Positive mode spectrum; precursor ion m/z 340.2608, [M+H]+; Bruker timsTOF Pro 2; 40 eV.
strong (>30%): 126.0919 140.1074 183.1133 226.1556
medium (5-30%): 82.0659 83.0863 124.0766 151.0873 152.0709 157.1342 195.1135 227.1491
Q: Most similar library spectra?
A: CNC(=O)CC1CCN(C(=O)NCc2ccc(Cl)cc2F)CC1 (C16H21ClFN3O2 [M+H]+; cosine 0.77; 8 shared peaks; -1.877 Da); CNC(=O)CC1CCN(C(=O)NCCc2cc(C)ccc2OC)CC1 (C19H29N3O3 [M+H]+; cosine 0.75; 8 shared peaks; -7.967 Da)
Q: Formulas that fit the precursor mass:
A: C18H33N3O3 (+3.9 ppm), C18H33F4N (-4.1 ppm), C16H35F2N3S (+4.6 ppm), C13H31F2N7O (-6.8 ppm); 13 CHNOPSFCl formulas within 10 ppm
Q: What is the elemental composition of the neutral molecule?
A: C18H33N3O3
Q: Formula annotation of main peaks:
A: 183.1133 C9H15N2O2+, 140.1074 C8H14NO+, 126.0919 C7H12NO+
Q: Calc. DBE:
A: 4
Q: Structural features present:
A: amide; urea; piperidine
Q: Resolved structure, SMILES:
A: CNC(=O)CC1CCN(C(=O)NCCOC2CCCCC2C)CC1
Q: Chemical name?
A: 4-[(methylcarbamoyl)methyl]-N-{2-[(2-methylcyclohexyl)oxy]ethyl}piperidine-1-carboxamide
